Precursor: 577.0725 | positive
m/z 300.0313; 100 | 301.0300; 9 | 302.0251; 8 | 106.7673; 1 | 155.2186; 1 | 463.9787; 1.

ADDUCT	[2M+Na]+
FORMULA	C13H11NO4S
INSTRUMENT	Bruker timsTOF Pro 2
COLLISION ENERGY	60 eV
CCS	212.6
